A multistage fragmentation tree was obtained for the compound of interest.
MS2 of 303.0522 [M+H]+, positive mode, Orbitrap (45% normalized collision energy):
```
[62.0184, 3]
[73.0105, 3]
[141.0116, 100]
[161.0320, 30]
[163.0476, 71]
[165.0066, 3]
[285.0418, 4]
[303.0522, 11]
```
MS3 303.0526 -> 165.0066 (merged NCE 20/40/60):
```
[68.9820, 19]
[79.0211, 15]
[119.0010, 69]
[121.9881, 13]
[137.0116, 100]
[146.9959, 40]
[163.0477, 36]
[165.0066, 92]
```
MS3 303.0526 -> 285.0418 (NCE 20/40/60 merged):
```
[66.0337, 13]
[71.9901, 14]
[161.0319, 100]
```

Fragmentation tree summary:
C11H10F3N4OS+ -(H2O)-> C11H8F3N4S+
- MolecularFormula: C11H9F3N4OS
- SMILES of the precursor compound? Cc1nc(C(=O)Nc2ncc(C)s2)cc(C(F)(F)F)n1
